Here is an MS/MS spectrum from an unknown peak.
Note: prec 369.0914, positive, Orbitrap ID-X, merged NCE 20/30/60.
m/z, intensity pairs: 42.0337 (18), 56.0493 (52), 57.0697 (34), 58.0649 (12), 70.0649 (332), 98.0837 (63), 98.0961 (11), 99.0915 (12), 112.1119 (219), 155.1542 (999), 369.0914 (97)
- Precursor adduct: [M+H]+
- Proposed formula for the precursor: C15H22BrN4O2+
- what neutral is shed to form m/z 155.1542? C6H3BrN2O2
- Suggest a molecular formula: C15H21BrN4O2
- What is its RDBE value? 7
- Proposed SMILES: c1cc(Br)oc1-c1nnc(CN2CCN(CC(C)C)CC2)o1
